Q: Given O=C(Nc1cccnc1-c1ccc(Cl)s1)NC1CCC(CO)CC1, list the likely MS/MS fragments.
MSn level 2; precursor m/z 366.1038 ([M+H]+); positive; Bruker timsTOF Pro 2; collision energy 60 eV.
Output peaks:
(93.0451 44)
(131.0605 65)
(132.0683 64)
(143.0608 65)
(175.0327 89)
(176.0399 60)
(202.0198 100)
(211.0094 55)
Collision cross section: 190.5
